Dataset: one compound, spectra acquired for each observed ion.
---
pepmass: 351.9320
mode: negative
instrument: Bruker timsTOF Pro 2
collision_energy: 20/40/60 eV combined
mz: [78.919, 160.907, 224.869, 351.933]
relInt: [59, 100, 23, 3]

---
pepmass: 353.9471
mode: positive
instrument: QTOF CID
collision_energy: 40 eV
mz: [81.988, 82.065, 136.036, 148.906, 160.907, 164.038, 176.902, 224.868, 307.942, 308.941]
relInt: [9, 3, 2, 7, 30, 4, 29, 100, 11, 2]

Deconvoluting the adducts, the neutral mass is 352.9393 from 351.9320 as [M-H]-, 352.9398 from 353.9471 as [M+H]+.
Formula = C10H12BrNO4S2
Fragments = from the [M-H]- precursor, 224.869 C4H2BrO2S2-; 160.907 C4H2BrS-; 78.919 Br-
Smiles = c1cc(Br)c(S(=O)(=O)N2C(C)CCC2C(=O)O)s1
Name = rac-(2R,5R)-1-[(3-bromothiophen-2-yl)sulfonyl]-5-methylpyrrolidine-2-carboxylic acid
